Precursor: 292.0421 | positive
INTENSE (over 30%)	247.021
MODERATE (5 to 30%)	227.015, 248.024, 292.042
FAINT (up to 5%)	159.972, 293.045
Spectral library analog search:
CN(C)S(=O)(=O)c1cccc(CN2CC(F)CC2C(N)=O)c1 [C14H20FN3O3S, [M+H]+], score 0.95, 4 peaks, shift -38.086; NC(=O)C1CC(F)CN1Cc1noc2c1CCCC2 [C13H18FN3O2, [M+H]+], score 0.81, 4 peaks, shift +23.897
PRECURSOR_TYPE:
[M+H]+
Which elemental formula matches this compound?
C11H12Cl2FN3O
Q: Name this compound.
(2S,4R)-1-[(3,5-dichloropyridin-2-yl)methyl]-4-fluoropyrrolidine-2-carboxamide
Best-matching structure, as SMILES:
NC(=O)C1CC(F)CN1Cc1ncc(Cl)cc1Cl
Instrument:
Bruker timsTOF Pro 2
Energy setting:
20 eV
Collision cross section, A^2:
159.7
